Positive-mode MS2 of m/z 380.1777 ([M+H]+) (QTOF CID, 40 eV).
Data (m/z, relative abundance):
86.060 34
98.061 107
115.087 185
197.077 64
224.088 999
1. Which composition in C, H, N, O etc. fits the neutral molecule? C22H22FN3O2
2. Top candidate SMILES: NC(=O)C1CCN(C(=O)CCc2c(-c3ccc(F)cc3)[nH]c3ccccc23)C1
